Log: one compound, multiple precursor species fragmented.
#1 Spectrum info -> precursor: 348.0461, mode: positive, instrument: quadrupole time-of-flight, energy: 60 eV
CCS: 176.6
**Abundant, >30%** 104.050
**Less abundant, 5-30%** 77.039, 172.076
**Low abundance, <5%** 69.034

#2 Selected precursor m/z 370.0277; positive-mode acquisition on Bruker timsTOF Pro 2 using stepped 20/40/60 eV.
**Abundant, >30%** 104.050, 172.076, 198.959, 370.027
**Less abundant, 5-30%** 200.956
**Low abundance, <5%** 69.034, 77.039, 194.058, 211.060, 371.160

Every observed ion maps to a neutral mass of 347.0388 from 348.0461 as [M+H]+, 347.0385 from 370.0277 as [M+Na]+.
Q: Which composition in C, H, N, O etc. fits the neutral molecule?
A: C17H14ClNO3S
Q: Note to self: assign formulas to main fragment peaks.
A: from the [M+H]+ precursor, 172.076 C11H10NO+; 77.039 C6H5+
Q: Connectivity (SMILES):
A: Cc1oc(-c2ccccc2)nc1CS(=O)(=O)c1ccccc1Cl
